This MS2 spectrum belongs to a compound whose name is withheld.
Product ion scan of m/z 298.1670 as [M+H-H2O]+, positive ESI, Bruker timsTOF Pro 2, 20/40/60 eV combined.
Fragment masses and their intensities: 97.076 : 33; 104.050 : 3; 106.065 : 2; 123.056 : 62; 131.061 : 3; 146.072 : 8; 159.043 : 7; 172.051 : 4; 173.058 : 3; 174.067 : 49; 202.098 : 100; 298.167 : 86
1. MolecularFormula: C16H21N5O2
2. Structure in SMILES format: CCn1ccnc1C1OCCC1NC(=O)c1cc(C)nc(C)n1
